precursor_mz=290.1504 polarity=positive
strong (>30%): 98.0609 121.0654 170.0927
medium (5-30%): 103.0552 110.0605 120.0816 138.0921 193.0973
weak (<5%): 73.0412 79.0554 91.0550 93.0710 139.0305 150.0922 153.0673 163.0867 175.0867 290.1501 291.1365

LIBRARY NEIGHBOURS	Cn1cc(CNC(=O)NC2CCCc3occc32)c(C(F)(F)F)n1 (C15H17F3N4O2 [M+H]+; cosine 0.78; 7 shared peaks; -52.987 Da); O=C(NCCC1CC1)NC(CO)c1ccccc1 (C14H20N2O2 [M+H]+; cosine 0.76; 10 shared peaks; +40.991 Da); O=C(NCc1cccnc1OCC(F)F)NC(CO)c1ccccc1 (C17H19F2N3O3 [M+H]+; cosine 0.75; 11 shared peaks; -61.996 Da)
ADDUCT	[M+H]+
CANDIDATE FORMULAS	C7H21ClFN7O2 (+0.7 ppm), C15H19N3O3 (+1.7 ppm), C12H20FN3O4 (-2.3 ppm); 19 CHNOPSFCl formulas within 10 ppm
FORMULA	C15H19N3O3
FRAGMENTS	170.0927 C7H12N3O2+; 138.0921 C8H12NO+; 121.0654 C8H9O+; 103.0552 C8H7+; 98.0609 C5H8NO+
RDBE	8
SMILES	Cc1noc(C)c1CNC(=O)NC(CO)c1ccccc1
INSTRUMENT	Bruker timsTOF Pro 2
COLLISION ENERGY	20 eV
CCS	164.2
